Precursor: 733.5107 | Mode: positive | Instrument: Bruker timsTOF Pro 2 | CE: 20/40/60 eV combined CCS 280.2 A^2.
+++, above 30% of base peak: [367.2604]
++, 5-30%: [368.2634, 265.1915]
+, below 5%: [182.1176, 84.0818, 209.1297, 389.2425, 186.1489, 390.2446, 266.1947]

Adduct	[2M+H]+
Neutral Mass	366.2519
Formula	C20H34N2O4
Fragments	367.2604 C20H35N2O4+, 265.1915 C15H25N2O2+, 182.1176 C10H16NO2+
Diagnostic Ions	84.0818 = tetrahydropyridinium (piperidine type)
Groups	amide; lactam; piperidine
Smiles	CC(C)CC1CC(C(=O)N2CCC(OCC3CCCO3)CC2)CC(=O)N1
